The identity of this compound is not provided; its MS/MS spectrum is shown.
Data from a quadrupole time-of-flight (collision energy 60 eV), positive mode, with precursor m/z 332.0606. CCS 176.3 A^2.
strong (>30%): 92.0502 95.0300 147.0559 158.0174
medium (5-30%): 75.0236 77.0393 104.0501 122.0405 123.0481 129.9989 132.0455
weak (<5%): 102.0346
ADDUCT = [M+H]+
FRAGMENTS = 158.0174 C7H6ClFN+; 129.9989 C6H4ClF+; 123.0481 C7H6FN+; 122.0405 C7H5FN+; 95.0300 C6H4F+
FORMULA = C16H11ClFN3O2
GROUPS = amide; benzene ring; aryl fluoride; aryl chloride
SMILES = O=C(Cn1ncc(=O)c2ccccc21)Nc1cc(F)ccc1Cl
NAME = N-(2-chloro-5-fluorophenyl)-2-(4-oxo-1,4-dihydrocinnolin-1-yl)acetamide
